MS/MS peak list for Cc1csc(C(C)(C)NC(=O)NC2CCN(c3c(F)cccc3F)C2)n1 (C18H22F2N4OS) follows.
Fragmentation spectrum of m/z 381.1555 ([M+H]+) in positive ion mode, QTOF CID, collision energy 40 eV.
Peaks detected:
140.054 100
142.049 5
182.078 17 C10H10F2N+
199.105 3 C10H13F2N2+
CCS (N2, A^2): 186.8
